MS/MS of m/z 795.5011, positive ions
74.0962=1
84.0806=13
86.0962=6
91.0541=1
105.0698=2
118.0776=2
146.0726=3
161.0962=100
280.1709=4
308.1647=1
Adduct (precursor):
[M+H]+
Molecule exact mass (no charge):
794.4942
Formula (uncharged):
C43H66N6O8
Key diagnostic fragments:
86.0962 = leucine/isoleucine immonium
Tentative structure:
CCN(CC)CCCCC(NC(=O)C(CC(C)C)NC(=O)C(C)NC(=O)C(Cc1ccccc1)NC(=O)c1ccc(C(C)(C)C)cc1)C(=O)NC(CO)C(=O)OC
Instrument:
Orbitrap ID-X
Collision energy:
60% (normalized)
